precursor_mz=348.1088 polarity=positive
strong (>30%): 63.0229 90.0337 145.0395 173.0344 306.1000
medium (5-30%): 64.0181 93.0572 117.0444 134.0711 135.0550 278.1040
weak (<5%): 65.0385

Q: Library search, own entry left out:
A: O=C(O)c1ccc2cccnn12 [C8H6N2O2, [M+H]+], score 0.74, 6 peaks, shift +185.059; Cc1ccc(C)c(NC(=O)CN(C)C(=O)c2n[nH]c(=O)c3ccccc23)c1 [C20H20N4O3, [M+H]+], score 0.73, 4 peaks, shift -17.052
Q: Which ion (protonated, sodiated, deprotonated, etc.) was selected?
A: [M+H]+
Q: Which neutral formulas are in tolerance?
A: C18H13N5O3 (-0.9 ppm), C13H16F3N5OS (-3.6 ppm), C12H24Cl2FN3OS (+4.1 ppm); 40 CHNOPSFCl formulas within 5 ppm
Q: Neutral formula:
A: C18H13N5O3
Q: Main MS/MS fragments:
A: 306.1000 C16H12N5O2+, 173.0344 C9H5N2O2+, 145.0395 C8H5N2O+, 134.0711 C7H8N3+, 117.0444 C7H5N2+, 93.0572 C6H7N+, 90.0337 C6H4N+
Q: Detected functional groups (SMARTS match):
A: amide; benzene ring
Q: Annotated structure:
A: Cc1nc(-c2cccc(NC(=O)c3ccc(-c4ncon4)cc3)c2)no1
Q: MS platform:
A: Orbitrap ID-X, MSn scans merged into one pseudo-MS2
Q: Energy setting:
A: NCE 20/30/40/60 merged
